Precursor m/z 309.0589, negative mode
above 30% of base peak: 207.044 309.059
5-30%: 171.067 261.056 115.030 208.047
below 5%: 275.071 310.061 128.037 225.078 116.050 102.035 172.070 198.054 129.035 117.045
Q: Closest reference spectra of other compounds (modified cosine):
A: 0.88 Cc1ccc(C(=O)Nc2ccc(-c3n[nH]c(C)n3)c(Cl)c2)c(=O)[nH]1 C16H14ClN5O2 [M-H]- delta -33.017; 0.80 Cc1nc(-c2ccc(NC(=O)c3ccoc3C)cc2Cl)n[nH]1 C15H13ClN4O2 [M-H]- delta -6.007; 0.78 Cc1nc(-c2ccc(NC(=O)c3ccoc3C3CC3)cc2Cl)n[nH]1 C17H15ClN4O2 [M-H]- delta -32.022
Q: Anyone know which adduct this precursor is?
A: [M-H]-
Q: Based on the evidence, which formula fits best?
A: C13H15ClN4OS
Q: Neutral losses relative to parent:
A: CH4S (methanethiol) to 261.056
Q: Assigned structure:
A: CSC(C)C(=O)Nc1ccc(-c2n[nH]c(C)n2)c(Cl)c1
Q: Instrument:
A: Bruker timsTOF Pro 2
Q: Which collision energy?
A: stepped 20/40/60 eV
Q: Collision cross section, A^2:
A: 174.6
